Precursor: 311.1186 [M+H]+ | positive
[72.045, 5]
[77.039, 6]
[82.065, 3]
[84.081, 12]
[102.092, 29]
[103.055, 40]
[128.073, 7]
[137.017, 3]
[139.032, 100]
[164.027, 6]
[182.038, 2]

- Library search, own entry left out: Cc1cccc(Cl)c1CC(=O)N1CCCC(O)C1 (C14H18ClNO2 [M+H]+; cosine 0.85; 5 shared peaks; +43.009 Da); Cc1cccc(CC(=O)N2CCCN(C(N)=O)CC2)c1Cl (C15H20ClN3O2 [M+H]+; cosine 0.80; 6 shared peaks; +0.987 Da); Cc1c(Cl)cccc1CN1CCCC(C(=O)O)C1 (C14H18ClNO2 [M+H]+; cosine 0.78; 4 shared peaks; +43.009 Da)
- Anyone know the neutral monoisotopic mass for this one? 310.1084
- Write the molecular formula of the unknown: C15H19ClN2O3
- Assign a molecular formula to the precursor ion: C15H20ClN2O3+
- Candidate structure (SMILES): CC1CN(C(=O)C(=O)NCCc2ccccc2Cl)CCO1
- Give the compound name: N-[2-(2-chlorophenyl)ethyl]-2-(2-methylmorpholin-4-yl)-2-oxoacetamide
- Which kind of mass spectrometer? Bruker timsTOF Pro 2
- Collision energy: 40 eV
- CCS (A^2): 167.4
